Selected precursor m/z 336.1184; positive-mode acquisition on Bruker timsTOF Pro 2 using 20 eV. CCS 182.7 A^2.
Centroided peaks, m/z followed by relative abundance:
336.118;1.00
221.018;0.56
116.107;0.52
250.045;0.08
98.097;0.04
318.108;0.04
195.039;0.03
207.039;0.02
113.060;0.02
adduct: [M+H]+
candidate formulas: C16H18FN3O2S (+2.2 ppm), C8H23ClN5O5P (-4.2 ppm), C9H22ClN3O8 (+4.7 ppm), C18H19ClFNO2 (+6.8 ppm), C12H22Cl2F3N3 (-9.4 ppm); 69 CHNOPSFCl formulas within 10 ppm
formula: C16H18FN3O2S
fragments: 318.108 C16H17FN3OS+; 250.045 C11H9FN3OS+; 221.018 C10H6FN2OS+; 116.107 C6H14NO+; 98.097 C6H12N+
neutral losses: H2O (water) to 318.108
smiles: c1(-c2cnc(NC(=O)N3CC(C(C)(C)O)C3)s2)ccccc1F
